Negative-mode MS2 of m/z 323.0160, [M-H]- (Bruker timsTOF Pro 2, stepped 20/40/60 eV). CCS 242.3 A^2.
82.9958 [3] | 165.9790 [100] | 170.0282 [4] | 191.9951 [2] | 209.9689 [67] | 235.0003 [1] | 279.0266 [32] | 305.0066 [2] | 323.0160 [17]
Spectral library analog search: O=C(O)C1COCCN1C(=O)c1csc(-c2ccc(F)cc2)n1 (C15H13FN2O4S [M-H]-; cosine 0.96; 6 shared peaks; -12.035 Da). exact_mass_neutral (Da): 324.0238. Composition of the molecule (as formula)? C13H12N2O4S2. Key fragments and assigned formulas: 279.0266 C12H11N2O2S2-; 165.9790 C7H4NS2-. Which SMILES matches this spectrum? O=C(O)C1COCCN1C(=O)c1csc(-c2cccs2)n1. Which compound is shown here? 4-[2-(thiophen-2-yl)-1,3-thiazole-4-carbonyl]morpholine-3-carboxylic acid.
